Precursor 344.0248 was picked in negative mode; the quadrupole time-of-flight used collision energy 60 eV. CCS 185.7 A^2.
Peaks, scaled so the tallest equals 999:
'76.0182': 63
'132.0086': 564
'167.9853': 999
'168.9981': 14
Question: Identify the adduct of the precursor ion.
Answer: [M-H]-
Question: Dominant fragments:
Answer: 167.9853 C7H3ClNO2-; 132.0086 C7H2NO2-
Question: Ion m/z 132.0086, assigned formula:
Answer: C7H2NO2-
Question: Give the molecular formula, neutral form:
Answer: C16H9ClFN3O3
Question: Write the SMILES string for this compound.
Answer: O=c1oc2cc(Cl)ccc2n1Cc1nc(-c2ccc(F)cc2)no1
